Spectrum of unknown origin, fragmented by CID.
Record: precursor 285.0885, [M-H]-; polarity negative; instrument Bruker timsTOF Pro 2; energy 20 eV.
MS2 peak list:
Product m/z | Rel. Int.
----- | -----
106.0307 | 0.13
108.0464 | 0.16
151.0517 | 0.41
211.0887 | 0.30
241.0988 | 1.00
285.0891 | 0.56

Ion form [M-H]-; neutral M computed as 285.0885 + 1.0073 = 286.0958.
There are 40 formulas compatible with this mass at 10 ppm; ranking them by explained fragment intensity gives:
C15H14N2O4 +1.5 ppm, 100%
C12H15FN2O5 -2.5 ppm, 100%
C10H15ClN6O2 +4.5 ppm, 100%
C9H15N6O3P +5.1 ppm, 100%
C8H11FN8O3 +6.9 ppm, 100%
Equal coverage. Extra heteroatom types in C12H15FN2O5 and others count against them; C15H14N2O4 stands (+1.5 ppm, RDBE 10).
Explaining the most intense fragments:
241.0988 C14H13N2O2-, loss of carbon dioxide (CO2)
211.0887 C13H11N2O-, loss of C2H2O3
151.0517 C7H7N2O2-, loss of C8H6O2
108.0464 C6H6NO-, loss of C9H7NO3
106.0307 C6H4NO-, loss of C9H9NO3
Pieces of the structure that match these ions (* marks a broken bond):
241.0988 *c1ccc(CNC(=O)c2ccc(OC)nc2)cc1
211.0887 *c1ccc(CNC(=O)c2ccc(*)nc2)cc1
151.0517 *NC(=O)c1ccc(OC)nc1
108.0464 *c1ccc(OC)nc1
Our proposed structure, COc1ccc(C(=O)NCc2ccc(C(=O)O)cc2)cn1, matches the formula C15H14N2O4.
